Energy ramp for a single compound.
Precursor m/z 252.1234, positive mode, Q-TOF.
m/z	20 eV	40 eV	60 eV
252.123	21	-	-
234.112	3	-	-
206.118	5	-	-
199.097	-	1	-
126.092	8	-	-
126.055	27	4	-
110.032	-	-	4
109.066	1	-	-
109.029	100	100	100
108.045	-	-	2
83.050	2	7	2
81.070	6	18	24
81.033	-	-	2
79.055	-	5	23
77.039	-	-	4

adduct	[M+H]+
fragments	126.055 C6H8NO2+; 109.029 C6H5O2+; 81.070 C6H9+; 79.055 C6H7+
formula	C13H17NO4
smiles	C1CC(NC(=O)c2ccoc2C)CCC1C(=O)O
name	4-(2-methylfuran-3-amido)cyclohexane-1-carboxylic acid
